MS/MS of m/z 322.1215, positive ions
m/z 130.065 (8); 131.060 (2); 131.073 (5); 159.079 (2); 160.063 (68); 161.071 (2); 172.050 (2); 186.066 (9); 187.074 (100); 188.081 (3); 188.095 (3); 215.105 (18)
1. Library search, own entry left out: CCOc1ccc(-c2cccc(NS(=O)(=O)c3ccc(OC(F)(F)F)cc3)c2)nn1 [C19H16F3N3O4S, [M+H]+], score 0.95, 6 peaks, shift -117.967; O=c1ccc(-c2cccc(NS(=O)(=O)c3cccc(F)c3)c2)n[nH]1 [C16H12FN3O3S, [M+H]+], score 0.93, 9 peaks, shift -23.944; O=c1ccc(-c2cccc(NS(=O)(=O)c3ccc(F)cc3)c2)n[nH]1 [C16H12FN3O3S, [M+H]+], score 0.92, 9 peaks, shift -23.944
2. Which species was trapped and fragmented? [M+H]+
3. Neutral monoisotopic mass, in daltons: 321.1147
4. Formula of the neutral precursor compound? C15H19N3O3S
5. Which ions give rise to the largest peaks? 215.105 C12H13N3O+, 187.074 C10H9N3O+, 186.066 C10H8N3O+
6. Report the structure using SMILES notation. CCCS(=O)(=O)Nc1cccc(-c2ccc(OCC)nn2)c1
7. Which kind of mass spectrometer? Orbitrap ID-X
8. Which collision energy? NCE 60%
